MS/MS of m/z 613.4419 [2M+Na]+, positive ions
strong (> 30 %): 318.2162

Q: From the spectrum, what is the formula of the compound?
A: C16H29N3O2
Q: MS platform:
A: Bruker timsTOF Pro 2
Q: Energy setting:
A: 60 eV
Q: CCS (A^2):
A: 249.0
